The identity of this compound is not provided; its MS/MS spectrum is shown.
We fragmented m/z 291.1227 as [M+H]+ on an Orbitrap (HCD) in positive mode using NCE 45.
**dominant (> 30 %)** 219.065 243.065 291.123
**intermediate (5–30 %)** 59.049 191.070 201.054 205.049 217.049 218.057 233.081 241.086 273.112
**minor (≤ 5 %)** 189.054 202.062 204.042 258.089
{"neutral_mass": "290.1154", "precursor_ion": "C16H19O5+", "fragments": "273.112 C16H17O4+, 243.065 C14H11O4+, 241.086 C15H13O3+, 219.065 C12H11O4+, 218.057 C12H10O4+, 217.049 C12H9O4+, 205.049 C11H9O4+, 59.049 C3H7O+", "neutral_losses": "H2O (water) to 273.112", "formula": "C16H18O5", "rdbe": "8", "class": "Benzopyrans", "np_class": "Polyketides; Chromanes", "groups": "alcohol, methoxy, benzene ring", "smiles": "COc1c2c(cc3oc(C)cc(=O)c13)OC(C(C)(C)O)C2", "name": "5-O-Methylvisamminol"}
